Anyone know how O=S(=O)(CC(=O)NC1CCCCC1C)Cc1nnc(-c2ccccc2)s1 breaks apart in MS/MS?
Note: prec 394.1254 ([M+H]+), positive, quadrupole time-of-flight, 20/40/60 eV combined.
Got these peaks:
strong (>30%): 394.126 [C18H24N3O3S2+] 298.032 [C11H12N3O3S2+] 281.005 [C11H9N2O3S2+] 176.041 [C9H8N2S+] 175.033 [C9H7N2S+] 121.011
medium (5-30%): 217.043 191.028 114.129 [C7H16N+] 104.050 [C7H6N+] 103.055 97.102 [C7H13+]
weak (<5%): 300.030 283.000 189.049 123.007
Ion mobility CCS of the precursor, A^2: 195.4
